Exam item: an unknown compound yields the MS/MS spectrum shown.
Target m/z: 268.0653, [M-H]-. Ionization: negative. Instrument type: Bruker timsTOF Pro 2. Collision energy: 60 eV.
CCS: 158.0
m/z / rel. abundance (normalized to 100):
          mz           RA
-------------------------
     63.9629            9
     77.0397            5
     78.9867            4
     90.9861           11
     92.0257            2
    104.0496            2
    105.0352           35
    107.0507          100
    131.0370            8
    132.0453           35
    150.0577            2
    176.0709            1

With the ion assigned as [M-H]-, the free molecule has mass 268.0653 + 1.0073 = 269.0726.
Accurate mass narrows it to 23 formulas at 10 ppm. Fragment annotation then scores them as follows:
C11H13FN3O2P -1.4 ppm, 96%
C12H15NO4S +1.5 ppm, 100%
C10H12FN5OS -7.7 ppm, 94%
Peak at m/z 63.9629: consistent with O2S- from C12H15NO4S, impossible for C11H13FN3O2P.
Note: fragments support C12H15NO4S best. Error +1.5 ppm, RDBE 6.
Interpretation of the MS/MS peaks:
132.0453 C8H6NO-, loss of C4H8O3S
107.0507 C7H7O-, loss of C5H7NO3S
105.0352 C7H5O-, loss of C5H9NO3S
90.9861 C2H3O2S-, loss of C10H11NO2
78.9867 CH3O2S-, loss of C11H11NO2
77.0397 C6H5-, loss of C6H9NO4S
63.9629 O2S-, loss of C12H14NO2
Structural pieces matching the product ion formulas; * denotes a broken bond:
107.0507 *c1cc(C)ccc1O
105.0352 *c1cc(C)ccc1O
In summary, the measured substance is Cc1ccc(O)c(C(=O)N2CCS(=O)(=O)CC2)c1, of composition C12H15NO4S.
